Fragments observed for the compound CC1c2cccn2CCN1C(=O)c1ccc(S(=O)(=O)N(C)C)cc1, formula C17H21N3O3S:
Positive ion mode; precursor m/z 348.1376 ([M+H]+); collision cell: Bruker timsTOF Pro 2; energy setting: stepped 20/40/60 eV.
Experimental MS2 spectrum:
- (92.0172; 7.9) C2H6NOS+
- (94.0659; 30.5) C6H8N+
- (104.0263; 11.4)
- (147.0687; 42.9) C9H9NO+
- (148.0763; 66.5) C9H10NO+
- (212.0384; 47.5) C9H10NO3S+
- (255.0806; 100.0) C11H15N2O3S+
- (348.1385; 44.2) C17H22N3O3S+
CCS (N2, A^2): 187.7
